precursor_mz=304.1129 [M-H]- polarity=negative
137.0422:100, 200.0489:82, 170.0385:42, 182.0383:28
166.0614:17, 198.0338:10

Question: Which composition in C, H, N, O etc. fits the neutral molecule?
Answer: C15H19N3O2S
Question: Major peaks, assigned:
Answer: 198.0338 C7H8N3O2S-, 170.0385 C6H8N3OS-, 166.0614 C7H8N3O2-
Question: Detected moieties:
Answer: amide; alcohol; thioether; benzene ring; imidazole
Question: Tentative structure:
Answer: CNC(=O)Cn1c(CO)cnc1SCc1ccccc1C
Question: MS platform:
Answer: Orbitrap ID-X
Question: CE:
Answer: 20% (normalized)
